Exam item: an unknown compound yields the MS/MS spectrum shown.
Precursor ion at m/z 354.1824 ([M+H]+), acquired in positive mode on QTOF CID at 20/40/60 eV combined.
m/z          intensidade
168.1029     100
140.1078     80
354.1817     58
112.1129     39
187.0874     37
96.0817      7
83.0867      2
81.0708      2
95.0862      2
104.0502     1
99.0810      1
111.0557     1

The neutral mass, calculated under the [M+H]+ assumption, is 354.1824 - 1.0073 = 353.1751 Da.
Filtering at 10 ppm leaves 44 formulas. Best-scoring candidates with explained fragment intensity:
C17H24FN3O4 +0.1 ppm, 99%
C13H23N9OS +1.4 ppm, 99%
C20H23N3O3 +3.3 ppm, 99%
C10H21F2N9O3 +4.5 ppm, 99%
C17H27N3O3S -6.2 ppm, 99%
Result: C20H23N3O3 (+3.3 ppm, RDBE 11). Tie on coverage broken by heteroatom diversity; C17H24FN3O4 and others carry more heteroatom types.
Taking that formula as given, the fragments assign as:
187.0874 C11H11N2O+, loss of C9H13NO2
168.1029 C9H14NO2+, loss of C11H10N2O
140.1078 C8H14NO+, loss of C12H10N2O2
112.1129 C7H14N+, loss of C13H10N2O3
96.0817 C6H10N+, loss of C14H14N2O3
Output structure O=C(CN1CCCCCCC1=O)Nc1cnccc1Oc1ccccc1, formula C20H23N3O3.
